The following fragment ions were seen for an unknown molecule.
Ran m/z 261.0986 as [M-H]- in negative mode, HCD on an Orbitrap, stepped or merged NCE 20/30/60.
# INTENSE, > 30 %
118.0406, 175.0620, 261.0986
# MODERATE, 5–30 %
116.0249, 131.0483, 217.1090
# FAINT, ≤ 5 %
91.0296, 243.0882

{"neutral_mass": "262.1066", "precursor_ion": "C12H13N4O3-", "fragments": "243.0882 C12H11N4O2-; 217.1090 C11H13N4O-; 175.0620 C8H7N4O-; 118.0406 C6H4N3-; 116.0249 C6H2N3-", "neutral_losses": "H2O (water) to 243.0882; CO2 (carbon dioxide) to 217.1090", "formula": "C12H14N4O3", "rdbe": "8", "groups": "carboxylic acid; amide; pyrimidine", "smiles": "CN(CCCC(=O)O)C(=O)c1ncnc2[nH]ccc12", "name": "4-[methyl(7H-pyrrolo[2,3-d]pyrimidine-4-carbonyl)amino]butanoic acid"}
